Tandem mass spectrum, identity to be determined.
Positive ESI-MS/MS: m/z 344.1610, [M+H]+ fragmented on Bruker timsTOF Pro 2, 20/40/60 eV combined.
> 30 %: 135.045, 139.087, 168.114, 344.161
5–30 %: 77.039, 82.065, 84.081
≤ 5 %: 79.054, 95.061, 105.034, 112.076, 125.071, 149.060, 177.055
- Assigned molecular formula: C18H21N3O4
- Structure, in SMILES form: c1cc2c(cc1CCC(=O)N1CCCC(c3nc(C)no3)C1)OCO2
